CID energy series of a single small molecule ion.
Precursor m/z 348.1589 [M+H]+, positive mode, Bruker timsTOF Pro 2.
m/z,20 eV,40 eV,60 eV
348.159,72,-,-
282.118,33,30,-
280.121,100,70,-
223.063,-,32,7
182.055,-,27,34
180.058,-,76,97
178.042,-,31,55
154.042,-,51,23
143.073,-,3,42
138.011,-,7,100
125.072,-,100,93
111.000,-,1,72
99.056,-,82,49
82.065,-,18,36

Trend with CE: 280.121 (C14H19ClN3O+) dominant early, 138.011 (C7H5ClN+) dominant late.
{"fragments": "280.121 C14H19ClN3O+; 223.063 C11H12ClN2O+; 180.058 C10H11ClN+; 178.042 C10H9ClN+; 154.042 C8H9ClN+; 143.073 C10H9N+; 138.011 C7H5ClN+; 125.072 C6H9N2O+", "formula": "C17H22ClN5O", "smiles": "O=C(NCCCn1ccnc1)NC1CCN(c2cccc(Cl)c2)C1", "name": "3-[1-(3-chlorophenyl)pyrrolidin-3-yl]-1-[3-(1H-imidazol-1-yl)propyl]urea"}
